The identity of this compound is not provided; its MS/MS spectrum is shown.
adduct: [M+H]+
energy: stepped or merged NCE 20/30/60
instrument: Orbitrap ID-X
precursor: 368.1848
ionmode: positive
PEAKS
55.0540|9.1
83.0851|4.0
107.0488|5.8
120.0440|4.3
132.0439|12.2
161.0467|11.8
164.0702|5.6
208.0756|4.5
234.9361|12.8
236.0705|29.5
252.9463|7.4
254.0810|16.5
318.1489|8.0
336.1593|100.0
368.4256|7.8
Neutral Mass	367.1784
Precursor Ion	C22H26NO4+
Fragments	336.1593 C21H22NO3+; 254.0810 C15H12NO3+; 236.0705 C15H10NO2+; 161.0467 C9H7NO2+; 132.0439 C8H6NO+
Neutral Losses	CH4O (methanol) to 336.1593
Formula	C22H25NO4
Rdbe	11
Groups	ester, amide, methoxy, benzene ring
Smiles	COC(=O)c1ccccc1NC(=O)COc1ccc(C2CCCCC2)cc1
